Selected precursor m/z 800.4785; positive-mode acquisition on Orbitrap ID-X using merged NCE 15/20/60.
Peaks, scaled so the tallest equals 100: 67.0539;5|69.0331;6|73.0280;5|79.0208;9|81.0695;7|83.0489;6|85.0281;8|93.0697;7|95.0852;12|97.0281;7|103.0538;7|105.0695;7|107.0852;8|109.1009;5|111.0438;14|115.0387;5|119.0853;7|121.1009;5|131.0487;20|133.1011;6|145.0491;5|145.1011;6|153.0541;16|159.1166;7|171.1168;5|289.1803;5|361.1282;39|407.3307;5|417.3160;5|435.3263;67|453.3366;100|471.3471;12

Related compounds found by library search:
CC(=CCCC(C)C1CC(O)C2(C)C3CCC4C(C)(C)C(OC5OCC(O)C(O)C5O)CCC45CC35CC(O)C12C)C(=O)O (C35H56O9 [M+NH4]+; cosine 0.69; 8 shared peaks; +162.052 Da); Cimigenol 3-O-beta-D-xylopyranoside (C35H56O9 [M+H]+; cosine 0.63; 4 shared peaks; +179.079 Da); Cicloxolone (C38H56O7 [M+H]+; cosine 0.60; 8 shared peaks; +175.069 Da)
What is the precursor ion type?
[M+NH4]+
Identify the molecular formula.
C41H66O14
Assign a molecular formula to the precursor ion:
C41H70NO14+
Fragment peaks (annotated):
471.3471 C30H47O4+, 453.3366 C30H45O3+, 435.3263 C30H43O2+, 153.0541 C8H9O3+, 111.0438 C6H7O2+, 107.0852 C8H11+, 95.0852 C7H11+, 85.0281 C4H5O2+
Determine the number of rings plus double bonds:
9
Structural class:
Lipids and lipid-like molecules > Steroids and steroid derivatives > Steroidal glycosides
Report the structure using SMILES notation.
C(C=C(C)C(=O)O)CC(C)C1CC(O)C2(C)C3CCC4C(C)(C)C(OC5OCC(O)C(O)C5OC5OC(CO)C(O)C(O)C5O)CCC45CC35CC(O)C12C
